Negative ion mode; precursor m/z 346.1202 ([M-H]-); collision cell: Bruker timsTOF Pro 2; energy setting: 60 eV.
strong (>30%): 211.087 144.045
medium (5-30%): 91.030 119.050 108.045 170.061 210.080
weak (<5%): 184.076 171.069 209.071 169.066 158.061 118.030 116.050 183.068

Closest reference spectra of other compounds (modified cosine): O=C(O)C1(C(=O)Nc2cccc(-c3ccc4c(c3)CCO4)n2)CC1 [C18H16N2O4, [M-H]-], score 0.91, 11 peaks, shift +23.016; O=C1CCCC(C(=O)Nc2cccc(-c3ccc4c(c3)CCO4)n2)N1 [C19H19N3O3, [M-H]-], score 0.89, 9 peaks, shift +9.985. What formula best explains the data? C20H17N3O3. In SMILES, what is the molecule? Cc1ccc(C(=O)Nc2cccc(-c3ccc4c(c3)CCO4)n2)c(=O)[nH]1.
